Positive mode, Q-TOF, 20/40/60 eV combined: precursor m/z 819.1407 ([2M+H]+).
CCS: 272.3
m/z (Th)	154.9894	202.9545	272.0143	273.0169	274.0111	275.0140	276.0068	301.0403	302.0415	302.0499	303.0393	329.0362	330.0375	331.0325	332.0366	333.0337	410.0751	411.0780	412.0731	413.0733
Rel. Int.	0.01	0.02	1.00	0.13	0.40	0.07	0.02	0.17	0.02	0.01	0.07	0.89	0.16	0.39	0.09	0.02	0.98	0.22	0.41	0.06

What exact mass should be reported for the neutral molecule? 409.0675. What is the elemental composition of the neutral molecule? C15H18ClF2N3O4S. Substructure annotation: amide; sulfonamide; benzene ring; pyrrolidine; aryl chloride. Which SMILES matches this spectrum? O=C(CNC(=O)c1cc(S(=O)(=O)N2CCCC2)ccc1Cl)NCC(F)F.
